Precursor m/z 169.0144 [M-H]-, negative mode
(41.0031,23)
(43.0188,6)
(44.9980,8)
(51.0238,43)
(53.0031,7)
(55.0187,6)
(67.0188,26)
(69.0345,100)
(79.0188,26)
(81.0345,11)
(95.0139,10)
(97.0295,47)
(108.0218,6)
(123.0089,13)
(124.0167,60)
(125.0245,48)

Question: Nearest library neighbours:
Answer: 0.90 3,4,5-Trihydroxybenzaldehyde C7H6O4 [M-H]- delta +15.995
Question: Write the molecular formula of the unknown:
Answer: C7H6O5
Question: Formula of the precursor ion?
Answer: C7H5O5-
Question: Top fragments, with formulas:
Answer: 125.0245 C6H5O3-, 124.0167 C6H4O3-, 123.0089 C6H3O3-, 97.0295 C5H5O2-, 95.0139 C5H3O2-, 81.0345 C5H5O-, 79.0188 C5H3O-, 44.9980 CHO2-
Question: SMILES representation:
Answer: O=C(O)c1cc(O)c(O)c(O)c1
Question: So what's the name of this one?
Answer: Gallic acid
Question: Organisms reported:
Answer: Vitis vinifera, Camellia sinensis, Terminalia chebula, among others
Question: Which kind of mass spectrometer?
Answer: Orbitrap ID-X
Question: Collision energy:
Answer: 60% (normalized)
